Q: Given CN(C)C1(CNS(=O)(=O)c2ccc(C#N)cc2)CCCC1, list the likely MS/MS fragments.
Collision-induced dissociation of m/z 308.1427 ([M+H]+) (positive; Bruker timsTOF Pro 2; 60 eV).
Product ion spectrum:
big peaks: 102.034 | mid-size peaks: 75.023 79.054 130.041 | small peaks: 76.018 77.040 81.070 112.111 120.046 165.996
CCS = 175.0
